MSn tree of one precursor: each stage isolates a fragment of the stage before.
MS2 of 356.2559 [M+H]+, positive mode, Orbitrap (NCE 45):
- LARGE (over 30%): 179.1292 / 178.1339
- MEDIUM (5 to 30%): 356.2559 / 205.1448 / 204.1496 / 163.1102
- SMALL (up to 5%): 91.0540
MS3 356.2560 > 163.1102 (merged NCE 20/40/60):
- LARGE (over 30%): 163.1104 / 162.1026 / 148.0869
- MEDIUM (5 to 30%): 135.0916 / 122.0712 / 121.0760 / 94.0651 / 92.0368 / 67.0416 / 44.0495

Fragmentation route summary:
C19H30N7+ -(C10H17N4)-> C9H13N3+
{"formula": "C19H29N7", "name": "2-[4-(6-tert-butylpyridazin-3-yl)piperazin-1-yl]-N-ethyl-6-methylpyrimidin-4-amine", "smiles": "CCNc1cc(C)nc(N2CCN(c3ccc(C(C)(C)C)nn3)CC2)n1"}
